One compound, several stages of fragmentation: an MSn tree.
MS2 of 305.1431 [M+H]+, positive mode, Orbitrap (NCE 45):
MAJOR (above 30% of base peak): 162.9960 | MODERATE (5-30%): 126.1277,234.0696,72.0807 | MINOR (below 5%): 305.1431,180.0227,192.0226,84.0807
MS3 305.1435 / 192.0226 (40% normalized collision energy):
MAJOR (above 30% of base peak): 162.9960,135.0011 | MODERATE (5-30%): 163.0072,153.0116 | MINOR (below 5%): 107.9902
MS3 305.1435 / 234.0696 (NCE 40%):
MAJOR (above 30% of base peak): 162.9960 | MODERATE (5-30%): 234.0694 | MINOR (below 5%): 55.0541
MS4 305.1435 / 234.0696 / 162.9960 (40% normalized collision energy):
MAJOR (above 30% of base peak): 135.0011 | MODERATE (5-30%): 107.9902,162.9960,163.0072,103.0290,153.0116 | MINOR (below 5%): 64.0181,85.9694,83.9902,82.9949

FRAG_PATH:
C15H21N4OS+, minus C7H15N gives C8H6N3OS+
C15H21N4OS+, minus C4H9N gives C11H12N3OS+, minus C4H9N gives C7H3N2OS+
1. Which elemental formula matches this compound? C15H20N4OS
2. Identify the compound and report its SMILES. O=C(NCCCCN1CCCC1)c1ccc2nsnc2c1
